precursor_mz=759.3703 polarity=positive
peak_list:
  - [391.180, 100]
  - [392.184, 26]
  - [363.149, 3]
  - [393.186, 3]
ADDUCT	[2M+Na]+
FORMULA	C22H25FN2O2
INSTRUMENT	Bruker timsTOF Pro 2
COLLISION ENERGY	stepped 20/40/60 eV
CCS	258.5
